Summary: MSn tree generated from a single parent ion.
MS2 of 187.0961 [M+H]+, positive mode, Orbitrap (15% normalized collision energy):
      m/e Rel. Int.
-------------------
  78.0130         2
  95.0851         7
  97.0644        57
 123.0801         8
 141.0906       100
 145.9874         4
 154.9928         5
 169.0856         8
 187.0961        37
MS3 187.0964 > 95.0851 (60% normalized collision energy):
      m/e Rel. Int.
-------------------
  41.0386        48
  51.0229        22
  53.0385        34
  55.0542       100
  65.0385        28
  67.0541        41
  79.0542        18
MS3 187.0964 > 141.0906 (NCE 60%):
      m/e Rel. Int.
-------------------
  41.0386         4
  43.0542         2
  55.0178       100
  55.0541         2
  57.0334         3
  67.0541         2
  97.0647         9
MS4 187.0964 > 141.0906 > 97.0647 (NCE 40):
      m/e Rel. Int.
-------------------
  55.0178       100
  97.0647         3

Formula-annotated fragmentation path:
C9H15O4+ -(C2H4O4)-> C7H11+
C9H15O4+ -(CH2O2)-> C8H13O2+ -(C2H4O)-> C6H9O+
Question: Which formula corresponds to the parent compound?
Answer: C9H14O4
Question: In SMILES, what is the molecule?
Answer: C1CC(C2CCCO2)OC1C(=O)O
